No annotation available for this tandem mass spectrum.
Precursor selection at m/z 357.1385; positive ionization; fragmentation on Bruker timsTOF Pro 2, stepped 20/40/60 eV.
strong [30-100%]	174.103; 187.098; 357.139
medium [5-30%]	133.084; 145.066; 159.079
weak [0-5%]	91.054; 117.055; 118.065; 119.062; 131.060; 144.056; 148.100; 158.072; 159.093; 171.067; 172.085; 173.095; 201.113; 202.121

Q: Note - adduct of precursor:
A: [M+H]+
Q: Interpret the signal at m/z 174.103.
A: C10H12N3+
Q: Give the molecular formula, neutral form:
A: C18H20N4O2S
Q: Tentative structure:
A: CC(c1ccc(-n2cncn2)cc1)N(C)S(=O)(=O)Cc1ccccc1
Q: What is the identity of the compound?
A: N-methyl-1-phenyl-N-{1-[4-(1H-1,2,4-triazol-1-yl)phenyl]ethyl}methanesulfonamide
